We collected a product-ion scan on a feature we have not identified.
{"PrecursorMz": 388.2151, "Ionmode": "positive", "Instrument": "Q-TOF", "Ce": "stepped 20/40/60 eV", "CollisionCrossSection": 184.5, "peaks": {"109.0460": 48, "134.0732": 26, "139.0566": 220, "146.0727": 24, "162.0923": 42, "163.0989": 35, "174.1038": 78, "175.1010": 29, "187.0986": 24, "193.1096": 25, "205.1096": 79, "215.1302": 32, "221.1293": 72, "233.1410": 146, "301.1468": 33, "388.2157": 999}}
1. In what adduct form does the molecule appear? [M+H]+
2. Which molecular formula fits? C20H26FN5O2
3. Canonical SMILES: N(Cc1cc(F)cc(OC)c1)C1CCN(c2nc(C(=O)NC)nc(C)c2C)C1
